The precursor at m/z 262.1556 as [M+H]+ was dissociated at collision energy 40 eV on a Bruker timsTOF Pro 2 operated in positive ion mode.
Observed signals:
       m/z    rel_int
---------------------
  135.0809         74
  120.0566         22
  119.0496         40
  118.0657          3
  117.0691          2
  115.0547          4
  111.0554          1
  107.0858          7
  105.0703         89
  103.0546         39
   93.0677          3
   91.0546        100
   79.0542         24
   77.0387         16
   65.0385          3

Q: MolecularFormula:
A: C14H19N3O2
Q: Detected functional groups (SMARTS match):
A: methoxy; aniline nitrogen; benzene ring
Q: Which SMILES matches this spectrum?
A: COCc1ccc(CNc2nnc(C(C)C)o2)cc1
